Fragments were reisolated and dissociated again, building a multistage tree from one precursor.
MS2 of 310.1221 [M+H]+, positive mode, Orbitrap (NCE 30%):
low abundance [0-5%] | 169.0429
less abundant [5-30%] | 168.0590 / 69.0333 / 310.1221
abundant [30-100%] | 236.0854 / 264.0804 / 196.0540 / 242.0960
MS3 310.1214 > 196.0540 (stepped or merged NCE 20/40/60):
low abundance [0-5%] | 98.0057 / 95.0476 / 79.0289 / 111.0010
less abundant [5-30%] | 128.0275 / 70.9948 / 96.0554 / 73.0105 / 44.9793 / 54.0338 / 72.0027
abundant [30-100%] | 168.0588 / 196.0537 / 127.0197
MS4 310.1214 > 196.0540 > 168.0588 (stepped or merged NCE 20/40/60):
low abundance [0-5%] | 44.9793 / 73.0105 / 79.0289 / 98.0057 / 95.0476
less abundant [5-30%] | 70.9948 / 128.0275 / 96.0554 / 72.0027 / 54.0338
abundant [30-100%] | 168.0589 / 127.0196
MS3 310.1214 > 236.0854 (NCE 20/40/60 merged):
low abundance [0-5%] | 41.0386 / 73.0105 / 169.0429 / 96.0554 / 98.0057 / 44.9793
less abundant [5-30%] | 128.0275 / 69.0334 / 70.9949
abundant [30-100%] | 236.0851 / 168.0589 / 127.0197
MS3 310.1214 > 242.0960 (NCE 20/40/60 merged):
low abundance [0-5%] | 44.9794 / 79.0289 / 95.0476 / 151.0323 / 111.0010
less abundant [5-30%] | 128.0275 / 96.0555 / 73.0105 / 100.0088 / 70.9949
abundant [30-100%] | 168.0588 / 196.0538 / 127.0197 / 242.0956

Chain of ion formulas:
C14H20N3O3S+ -(C6H10O2)-> C8H10N3OS+ -(CO)-> C7H10N3S+
C14H20N3O3S+ -(C3H6O2)-> C11H14N3OS+
C14H20N3O3S+ -(C4H4O)-> C10H16N3O2S+
Neutral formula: C14H19N3O3S
What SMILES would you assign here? CCOC(=O)C(CC)Sc1ccc(NC(=O)C2CC2)nn1
